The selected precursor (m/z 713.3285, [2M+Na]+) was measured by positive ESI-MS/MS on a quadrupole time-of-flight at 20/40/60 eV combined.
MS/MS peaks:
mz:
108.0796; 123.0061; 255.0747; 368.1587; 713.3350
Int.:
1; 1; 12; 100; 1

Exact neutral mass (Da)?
345.1689
What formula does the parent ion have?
C36H46N6NaO8+
For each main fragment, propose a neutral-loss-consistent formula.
368.1587 C18H23N3NaO4+
State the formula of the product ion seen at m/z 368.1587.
C18H23N3NaO4+
Deduce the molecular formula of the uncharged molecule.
C18H23N3O4
How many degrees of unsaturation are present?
9
Detected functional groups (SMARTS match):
carboxylic acid, amide, benzene ring
Putative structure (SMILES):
Cc1ccc(-c2noc(CCC(=O)NC(C(=O)O)C(C)(C)C)n2)cc1
What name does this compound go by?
3,3-dimethyl-2-{3-[3-(4-methylphenyl)-1,2,4-oxadiazol-5-yl]propanamido}butanoic acid
